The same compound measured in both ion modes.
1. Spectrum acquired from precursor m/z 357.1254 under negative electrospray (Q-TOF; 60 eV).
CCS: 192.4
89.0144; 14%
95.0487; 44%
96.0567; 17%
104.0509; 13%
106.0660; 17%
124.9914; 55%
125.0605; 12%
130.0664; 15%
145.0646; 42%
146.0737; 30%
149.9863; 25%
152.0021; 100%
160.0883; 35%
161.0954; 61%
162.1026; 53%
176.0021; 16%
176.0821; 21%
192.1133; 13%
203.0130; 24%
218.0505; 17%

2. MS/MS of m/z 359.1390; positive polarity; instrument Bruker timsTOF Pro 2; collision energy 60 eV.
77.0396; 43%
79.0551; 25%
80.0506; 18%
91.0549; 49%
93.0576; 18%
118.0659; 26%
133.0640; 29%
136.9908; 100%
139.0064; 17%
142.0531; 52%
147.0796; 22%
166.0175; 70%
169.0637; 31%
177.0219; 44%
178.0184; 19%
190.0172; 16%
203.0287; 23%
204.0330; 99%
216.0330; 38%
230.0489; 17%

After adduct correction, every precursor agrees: 358.1327 from 357.1254 as [M-H]-, 358.1317 from 359.1390 as [M+H]+.
formula: C17H19ClN6O
fragments: from the [M+H]+ precursor, 204.0330 C10H7ClN3+; 166.0175 C7H5ClN3+; 142.0531 C9H6N2+; 136.9908 C6H2ClN2+; 91.0549 C7H7+
smiles: COCc1n[nH]c(C2CN(c3ccc(Cl)c(C#N)n3)CC2C2CC2)n1
